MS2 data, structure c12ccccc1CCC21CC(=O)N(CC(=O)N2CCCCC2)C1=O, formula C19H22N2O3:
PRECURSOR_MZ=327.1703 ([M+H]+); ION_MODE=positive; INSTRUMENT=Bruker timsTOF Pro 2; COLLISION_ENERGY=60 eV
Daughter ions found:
-----
84.081  2
86.097  20
115.055  6
127.055  16
128.063  61
129.071  100
141.071  4
143.087  15
157.066  20
-----
CCS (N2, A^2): 176.3
